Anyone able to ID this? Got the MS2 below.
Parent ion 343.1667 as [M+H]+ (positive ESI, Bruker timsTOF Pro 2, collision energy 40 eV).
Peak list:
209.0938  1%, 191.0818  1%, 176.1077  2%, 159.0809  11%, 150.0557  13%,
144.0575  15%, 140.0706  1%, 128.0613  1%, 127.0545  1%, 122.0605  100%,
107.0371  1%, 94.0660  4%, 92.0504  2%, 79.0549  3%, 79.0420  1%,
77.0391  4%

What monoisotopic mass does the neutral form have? 342.1580
Which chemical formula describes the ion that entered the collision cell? C19H23N2O4+
Top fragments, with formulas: 150.0557 C8H8NO2+; 144.0575 C10H8O+; 122.0605 C7H8NO+
Calculated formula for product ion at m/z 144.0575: C10H8O+
Product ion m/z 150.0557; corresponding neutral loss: C11H15NO2
Are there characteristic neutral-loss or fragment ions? 77.0391 = phenyl
Which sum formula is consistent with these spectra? C19H22N2O4
Equivalents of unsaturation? 10
Anyone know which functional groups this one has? amide; alcohol; methoxy; benzene ring; pyridine; pyrrolidine
What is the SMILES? COc1cccc(C2CC(O)CN2C(=O)Cc2cccc(OC)n2)c1
